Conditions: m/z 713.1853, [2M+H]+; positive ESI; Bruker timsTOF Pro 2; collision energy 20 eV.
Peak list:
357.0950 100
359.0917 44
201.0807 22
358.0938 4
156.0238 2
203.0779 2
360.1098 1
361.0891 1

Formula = C15H18ClFN4OS
Precursor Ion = C30H37Cl2F2N8O2S2+
Rdbe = 8
Smiles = Cc1nnc(SC(C)c2ccc(F)c(Cl)c2)n1CC(=O)N(C)C
